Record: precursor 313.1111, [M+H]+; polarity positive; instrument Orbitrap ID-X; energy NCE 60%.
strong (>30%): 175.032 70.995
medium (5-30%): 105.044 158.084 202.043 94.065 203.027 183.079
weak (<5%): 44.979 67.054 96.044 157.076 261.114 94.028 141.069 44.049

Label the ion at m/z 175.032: C9H7N2S+. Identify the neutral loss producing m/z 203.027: C6H10N2. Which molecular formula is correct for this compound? C16H16N4OS. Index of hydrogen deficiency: 11. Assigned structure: O=C(Cc1csc(-c2ccccn2)n1)NCCn1cccc1.
